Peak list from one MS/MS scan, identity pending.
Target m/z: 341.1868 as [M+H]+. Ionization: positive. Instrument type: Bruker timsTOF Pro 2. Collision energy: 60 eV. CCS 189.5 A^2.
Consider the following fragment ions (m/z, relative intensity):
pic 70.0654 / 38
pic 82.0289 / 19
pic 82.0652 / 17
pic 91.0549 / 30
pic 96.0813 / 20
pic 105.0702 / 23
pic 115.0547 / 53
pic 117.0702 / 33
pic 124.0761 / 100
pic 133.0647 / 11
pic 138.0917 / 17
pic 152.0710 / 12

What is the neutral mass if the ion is [M+H]+? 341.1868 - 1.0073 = 340.1795 Da.
41 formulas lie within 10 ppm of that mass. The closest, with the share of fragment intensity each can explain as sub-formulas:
C13H24N8OS +0.4 ppm, 100%
C17H25FN2O4 -0.9 ppm, 100%
C20H24N2O3 +2.4 ppm, 100%
C15H25ClN6O +5.0 ppm, 100%
Coverage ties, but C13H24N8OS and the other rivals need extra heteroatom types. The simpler C20H24N2O3 is right (+2.4 ppm; RDBE 10).
Product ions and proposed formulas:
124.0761 C7H10NO+, loss of C13H15NO2
117.0702 C9H9+, loss of C11H16N2O3
115.0547 C9H7+, loss of C11H18N2O3
91.0549 C7H7+, loss of C13H18N2O3; benzyl/tropylium
70.0654 C4H8N+, loss of C16H17NO3; pyrrolinium (proline/pyrrolidine immonium)
Bond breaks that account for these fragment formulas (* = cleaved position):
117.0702 *c1ccc2c(c1)CCC2
115.0547 *c1ccc2c(c1)CCC2
70.0654 *C1CCCN1*
Identity: 2-(2,3-dihydro-1H-inden-5-yloxy)-1-[2-(3-methyl-1,2-oxazol-5-yl)pyrrolidin-1-yl]propan-1-one, C20H24N2O3, structure Cc1cc(C2CCCN2C(=O)C(C)Oc2ccc3c(c2)CCC3)on1.
